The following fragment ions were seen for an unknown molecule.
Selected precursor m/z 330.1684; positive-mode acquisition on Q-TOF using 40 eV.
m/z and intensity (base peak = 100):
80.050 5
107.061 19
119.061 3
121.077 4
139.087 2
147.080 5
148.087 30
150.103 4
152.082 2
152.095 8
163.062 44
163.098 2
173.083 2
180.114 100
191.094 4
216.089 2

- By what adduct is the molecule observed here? [M+H]+
- Which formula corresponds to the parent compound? C15H19N7O2
- Best-matching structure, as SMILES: COCc1nc(C)cc(N(C)Cc2nnc3c(=O)n(C)ccn23)n1
